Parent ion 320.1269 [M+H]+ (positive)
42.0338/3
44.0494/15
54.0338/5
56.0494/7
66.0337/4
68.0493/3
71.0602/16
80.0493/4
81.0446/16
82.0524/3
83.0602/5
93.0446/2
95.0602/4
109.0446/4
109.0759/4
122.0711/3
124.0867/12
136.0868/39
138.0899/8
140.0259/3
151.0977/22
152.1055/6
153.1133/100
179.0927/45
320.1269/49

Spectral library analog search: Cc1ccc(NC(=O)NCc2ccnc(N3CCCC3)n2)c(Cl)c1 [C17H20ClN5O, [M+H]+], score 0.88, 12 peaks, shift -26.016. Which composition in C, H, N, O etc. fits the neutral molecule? C15H18ClN5O. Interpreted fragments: 179.0927 C8H11N4O+, 153.1133 C7H13N4+, 151.0977 C7H11N4+, 136.0868 C7H10N3+, 81.0446 C4H5N2+. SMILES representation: Cc1ccc(NC(=O)NCc2ccnc(N(C)C)n2)cc1Cl. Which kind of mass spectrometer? Orbitrap ID-X, MSn scans merged into one pseudo-MS2. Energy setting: stepped or merged NCE 20/30/40/60.
